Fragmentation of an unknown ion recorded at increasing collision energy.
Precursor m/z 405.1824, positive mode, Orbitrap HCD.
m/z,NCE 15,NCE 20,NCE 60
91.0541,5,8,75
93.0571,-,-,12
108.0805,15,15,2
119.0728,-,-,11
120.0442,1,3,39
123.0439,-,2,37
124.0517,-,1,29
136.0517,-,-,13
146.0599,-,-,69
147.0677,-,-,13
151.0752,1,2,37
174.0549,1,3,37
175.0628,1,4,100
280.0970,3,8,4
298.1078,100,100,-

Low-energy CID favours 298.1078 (C17H16NO4+), whereas high-energy CID favours 175.0628 (C10H9NO2+).
How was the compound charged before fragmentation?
[M+H]+
MS2 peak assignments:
298.1078 C17H16NO4+, 175.0628 C10H9NO2+, 174.0549 C10H8NO2+, 151.0752 C9H11O2+, 147.0677 C9H9NO+, 146.0599 C9H8NO+, 136.0517 C8H8O2+, 124.0517 C7H8O2+
Suggest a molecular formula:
C24H24N2O4
Name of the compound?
N-benzyl-2-{[2-(4-methoxyphenoxy)propanoyl]amino}benzamide
Give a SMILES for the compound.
c1ccc(NC(=O)C(C)Oc2ccc(OC)cc2)c(C(=O)NCc2ccccc2)c1
